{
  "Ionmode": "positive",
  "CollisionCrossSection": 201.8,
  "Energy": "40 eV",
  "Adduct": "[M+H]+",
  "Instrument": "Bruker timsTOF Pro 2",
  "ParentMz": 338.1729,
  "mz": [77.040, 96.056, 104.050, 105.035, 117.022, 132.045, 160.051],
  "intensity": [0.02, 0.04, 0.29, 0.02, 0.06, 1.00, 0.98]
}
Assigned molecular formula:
C17H19N7O
Functional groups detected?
amide; aniline nitrogen; benzene ring; piperidine
SMILES:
Cn1nnc2cc(C(=O)N3CCC(Nc4cccnn4)CC3)ccc21
